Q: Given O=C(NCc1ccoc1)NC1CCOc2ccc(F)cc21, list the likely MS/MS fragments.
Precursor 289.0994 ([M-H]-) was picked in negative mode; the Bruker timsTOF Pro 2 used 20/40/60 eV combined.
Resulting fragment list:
strong (>30%): 111.027 [C6H4FO-] 166.067 [C9H9FNO-]
medium (5-30%): 111.023 [C9H3-] 138.034
weak (<5%): 138.037 [C7H5FNO-]
